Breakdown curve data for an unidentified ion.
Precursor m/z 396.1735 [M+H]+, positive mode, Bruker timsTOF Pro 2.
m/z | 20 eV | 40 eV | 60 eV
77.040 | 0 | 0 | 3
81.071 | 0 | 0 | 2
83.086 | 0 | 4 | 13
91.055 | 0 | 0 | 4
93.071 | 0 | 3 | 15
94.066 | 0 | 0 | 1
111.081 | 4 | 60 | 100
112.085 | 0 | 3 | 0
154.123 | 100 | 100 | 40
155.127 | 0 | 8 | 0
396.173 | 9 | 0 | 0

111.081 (C7H11O+) becomes the base peak at high energy, while 154.123 (C9H16NO+) holds that role at low energy.
Peak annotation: 154.123 C9H16NO+, 111.081 C7H11O+, 83.086 C6H11+
Which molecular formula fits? C19H23F2N3O4
Tentative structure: C(c1nc(-c2ccc(OC(F)F)c(OC)c2)no1)N1CCC2(CCCOC2)C1
